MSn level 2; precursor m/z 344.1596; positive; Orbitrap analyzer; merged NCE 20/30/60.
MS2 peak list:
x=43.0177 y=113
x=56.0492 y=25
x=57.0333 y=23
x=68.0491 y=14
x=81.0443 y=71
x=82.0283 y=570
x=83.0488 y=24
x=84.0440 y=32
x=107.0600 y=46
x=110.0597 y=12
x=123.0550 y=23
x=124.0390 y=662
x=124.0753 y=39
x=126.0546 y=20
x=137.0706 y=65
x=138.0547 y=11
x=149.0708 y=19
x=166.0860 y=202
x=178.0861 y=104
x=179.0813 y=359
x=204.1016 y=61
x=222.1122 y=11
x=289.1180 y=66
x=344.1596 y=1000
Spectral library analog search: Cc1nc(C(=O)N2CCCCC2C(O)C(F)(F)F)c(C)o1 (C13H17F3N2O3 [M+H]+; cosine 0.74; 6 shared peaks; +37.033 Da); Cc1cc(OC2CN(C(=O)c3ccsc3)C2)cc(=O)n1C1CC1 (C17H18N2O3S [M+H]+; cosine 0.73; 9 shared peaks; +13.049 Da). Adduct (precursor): [M+H]+. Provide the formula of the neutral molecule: C18H21N3O4. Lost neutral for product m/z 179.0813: C9H11NO2. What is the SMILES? Cc1noc(C)c1C(=O)N1CC(Oc2cc(C)n(C3CC3)c(=O)c2)C1.
